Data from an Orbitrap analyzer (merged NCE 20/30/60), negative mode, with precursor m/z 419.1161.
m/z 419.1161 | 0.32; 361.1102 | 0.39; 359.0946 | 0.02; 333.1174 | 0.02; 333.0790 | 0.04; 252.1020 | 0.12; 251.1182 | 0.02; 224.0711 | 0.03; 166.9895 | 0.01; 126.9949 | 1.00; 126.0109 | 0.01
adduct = [M-H]-
candidate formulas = C20H19F3N4OS (+0.5 ppm), C24H21ClN2O3 (-1.7 ppm), C15H14F2N10O3 (+3.7 ppm); 114 CHNOPSFCl formulas within 5 ppm
formula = C24H21ClN2O3
name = N-(1-benzoyl-1,2,3,4-tetrahydroquinolin-7-yl)-2-(4-chlorophenoxy)acetamide
smiles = O=C(COc1ccc(Cl)cc1)Nc1ccc2c(c1)N(C(=O)c1ccccc1)CCC2
